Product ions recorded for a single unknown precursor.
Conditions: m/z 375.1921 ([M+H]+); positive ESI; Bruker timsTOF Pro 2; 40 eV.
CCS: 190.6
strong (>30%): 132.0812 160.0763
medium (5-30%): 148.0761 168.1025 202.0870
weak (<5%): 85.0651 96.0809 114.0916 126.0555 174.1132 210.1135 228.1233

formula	C20H26N2O5
groups	carboxylic acid; amide; lactam; benzene ring
smiles	O=C(O)CCN(CC1CCCO1)C(=O)CCN1C(=O)CCc2ccccc21
